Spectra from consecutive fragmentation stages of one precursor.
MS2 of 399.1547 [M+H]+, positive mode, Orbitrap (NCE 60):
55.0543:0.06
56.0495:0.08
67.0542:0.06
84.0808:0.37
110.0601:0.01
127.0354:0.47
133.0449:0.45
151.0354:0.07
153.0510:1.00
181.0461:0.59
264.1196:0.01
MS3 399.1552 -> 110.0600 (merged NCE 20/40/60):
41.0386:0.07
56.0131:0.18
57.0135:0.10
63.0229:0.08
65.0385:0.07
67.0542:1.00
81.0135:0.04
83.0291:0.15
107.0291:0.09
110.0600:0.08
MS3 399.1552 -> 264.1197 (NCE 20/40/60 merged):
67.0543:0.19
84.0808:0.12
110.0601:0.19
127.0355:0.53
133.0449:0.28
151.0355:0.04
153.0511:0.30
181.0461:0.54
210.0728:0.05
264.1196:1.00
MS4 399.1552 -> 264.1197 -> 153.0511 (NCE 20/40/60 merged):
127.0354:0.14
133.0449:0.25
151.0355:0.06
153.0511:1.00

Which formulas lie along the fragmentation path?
C19H25F2N2O3S+ -(C13H17F2NO2S)-> C6H8NO+
C19H25F2N2O3S+ -(C4H9NO2S)-> C15H16F2NO+ -(C6H9NO)-> C9H7F2+
{"formula": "C19H24F2N2O3S", "smiles": "C1CC(N2CCS(=O)(=O)CC2)CCN1C(=O)C1CC1c1c(F)cccc1F"}
